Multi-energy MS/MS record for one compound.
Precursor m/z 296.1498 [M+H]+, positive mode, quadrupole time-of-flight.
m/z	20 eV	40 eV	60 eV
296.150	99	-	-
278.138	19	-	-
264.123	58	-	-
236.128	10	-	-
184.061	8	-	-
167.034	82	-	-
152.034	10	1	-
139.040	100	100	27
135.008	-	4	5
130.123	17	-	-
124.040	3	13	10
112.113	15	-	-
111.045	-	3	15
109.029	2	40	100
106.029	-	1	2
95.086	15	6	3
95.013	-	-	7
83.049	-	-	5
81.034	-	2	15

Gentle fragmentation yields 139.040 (C7H7O3+) as the main ion, while stronger fragmentation makes 109.029 (C6H5O2+) the main ion.
{"formula": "C15H21NO5", "name": "methyl 2-(3-{[2-(hydroxymethyl)cyclohexyl]carbamoyl}furan-2-yl)acetate", "smiles": "C1CCC(NC(=O)c2ccoc2CC(=O)OC)C(CO)C1"}
